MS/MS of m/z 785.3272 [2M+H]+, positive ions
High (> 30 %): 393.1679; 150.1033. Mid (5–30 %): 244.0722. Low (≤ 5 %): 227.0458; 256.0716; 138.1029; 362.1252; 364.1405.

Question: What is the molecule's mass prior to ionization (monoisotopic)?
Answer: 392.1597
Question: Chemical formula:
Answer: C20H20N6O3
Question: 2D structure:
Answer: Cc1noc2nc(-c3ccco3)cc(C(=O)NCc3nnc4n3CCCCC4)c12
Question: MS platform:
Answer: Bruker timsTOF Pro 2
Question: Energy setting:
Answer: 60 eV
Question: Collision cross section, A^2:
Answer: 263.3
